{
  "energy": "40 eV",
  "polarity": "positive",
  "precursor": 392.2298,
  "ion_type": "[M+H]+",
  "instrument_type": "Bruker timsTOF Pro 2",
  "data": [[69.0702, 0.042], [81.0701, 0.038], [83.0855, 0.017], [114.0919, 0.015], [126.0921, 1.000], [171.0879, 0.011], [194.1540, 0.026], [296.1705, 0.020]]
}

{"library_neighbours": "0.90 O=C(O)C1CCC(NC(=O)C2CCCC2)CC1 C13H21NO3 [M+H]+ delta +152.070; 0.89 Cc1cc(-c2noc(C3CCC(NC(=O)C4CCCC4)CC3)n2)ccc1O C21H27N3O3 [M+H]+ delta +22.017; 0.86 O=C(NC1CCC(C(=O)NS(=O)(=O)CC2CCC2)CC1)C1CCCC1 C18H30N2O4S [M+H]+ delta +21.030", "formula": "C19H29N5O4", "fragments": "126.0921 C7H12NO+, 81.0701 C6H9+, 69.0702 C5H9+", "smiles": "CC(C)(NC(=O)C1CCC(NC(=O)C2CCCC2)CC1)c1noc(C(N)=O)n1"}
